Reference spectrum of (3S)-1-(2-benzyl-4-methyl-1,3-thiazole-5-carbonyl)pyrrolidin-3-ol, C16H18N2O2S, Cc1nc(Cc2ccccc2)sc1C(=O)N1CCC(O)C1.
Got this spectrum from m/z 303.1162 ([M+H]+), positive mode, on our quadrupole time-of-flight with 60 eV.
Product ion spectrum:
70.9957 / 100; 72.0033 / 65; 85.0113 / 55; 86.0610 / 29 = C4H8NO+; 91.0548 / 1000 = C7H7+; 98.9903 / 49; 112.0223 / 505 = C5H6NS+; 118.0656 / 37; 127.0549 / 38; 135.0271 / 310; 144.0817 / 37; 188.0535 / 28 = C11H10NS+
Ion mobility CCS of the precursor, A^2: 174.0
